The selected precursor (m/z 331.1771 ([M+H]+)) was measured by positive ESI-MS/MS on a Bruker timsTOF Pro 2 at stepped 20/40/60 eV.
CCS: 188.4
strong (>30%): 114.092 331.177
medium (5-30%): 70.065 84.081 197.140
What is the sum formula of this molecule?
C17H22N4O3
Please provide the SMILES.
Cc1ccc(O)c(C(=O)Nc2cnn(CCN3CCOCC3)c2)c1
